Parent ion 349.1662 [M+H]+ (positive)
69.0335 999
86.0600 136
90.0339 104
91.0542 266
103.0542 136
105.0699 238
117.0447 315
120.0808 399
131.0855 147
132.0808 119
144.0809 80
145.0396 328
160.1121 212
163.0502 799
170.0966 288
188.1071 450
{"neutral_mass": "348.1586", "formula": "C20H20N4O2", "smiles": "O=C(NC(CN1CCCC1=O)c1ccccc1)c1cccc2cn[nH]c12", "instrument": "Orbitrap ID-X", "collision_energy": "60% (normalized)"}
